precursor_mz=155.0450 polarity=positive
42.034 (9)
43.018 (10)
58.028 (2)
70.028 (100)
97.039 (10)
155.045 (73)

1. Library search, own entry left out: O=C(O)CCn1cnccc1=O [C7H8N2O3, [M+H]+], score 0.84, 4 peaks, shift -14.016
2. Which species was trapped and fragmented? [M+H]+
3. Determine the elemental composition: C6H6N2O3
4. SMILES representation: O=C(O)Cn1cnccc1=O
5. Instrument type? Orbitrap ID-X
6. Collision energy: stepped or merged NCE 20/30/60
